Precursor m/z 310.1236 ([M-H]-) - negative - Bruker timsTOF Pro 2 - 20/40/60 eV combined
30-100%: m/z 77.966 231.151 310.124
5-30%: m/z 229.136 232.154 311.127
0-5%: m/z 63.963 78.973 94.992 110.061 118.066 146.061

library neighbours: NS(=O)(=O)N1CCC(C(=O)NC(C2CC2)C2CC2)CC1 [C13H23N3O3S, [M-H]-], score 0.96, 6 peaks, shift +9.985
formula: C14H21N3O3S
fragments: 231.151 C14H19N2O-; 229.136 C14H17N2O-; 77.966 NO2S-
rdbe: 6
smiles: Cc1ccc(CNC(=O)C2CCN(S(N)(=O)=O)CC2)cc1
name: N-[(4-methylphenyl)methyl]-1-sulfamoylpiperidine-4-carboxamide
